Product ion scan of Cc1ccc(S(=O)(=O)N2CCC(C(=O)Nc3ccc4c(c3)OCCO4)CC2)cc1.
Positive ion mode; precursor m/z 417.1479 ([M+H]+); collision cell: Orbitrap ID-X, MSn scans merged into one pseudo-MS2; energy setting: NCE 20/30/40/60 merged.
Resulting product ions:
266.0846 100
238.0897 83
155.0160 79
91.0542 74
184.0427 61
119.0603 43
65.0385 32
109.0647 28
